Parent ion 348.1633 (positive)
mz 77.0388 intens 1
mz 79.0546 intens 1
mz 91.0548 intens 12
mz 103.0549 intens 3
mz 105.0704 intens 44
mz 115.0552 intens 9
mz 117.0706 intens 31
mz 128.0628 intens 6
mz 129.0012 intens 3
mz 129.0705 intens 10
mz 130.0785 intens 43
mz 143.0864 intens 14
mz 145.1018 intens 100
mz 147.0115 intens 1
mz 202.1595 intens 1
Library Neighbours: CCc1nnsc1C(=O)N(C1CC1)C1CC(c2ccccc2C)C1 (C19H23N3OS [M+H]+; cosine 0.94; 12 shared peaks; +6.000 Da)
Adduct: [M+H]+
Formula: C19H25NO3S
Precursor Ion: C19H26NO3S+
Fragments: 145.1018 C11H13+; 130.0785 C10H10+; 105.0704 C8H9+
Smiles: Cc1ccccc1C1CC(N(C(=O)C2CCS(=O)(=O)C2)C2CC2)C1
Instrument: Bruker timsTOF Pro 2
Collision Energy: 40 eV
Ccs: 187.9
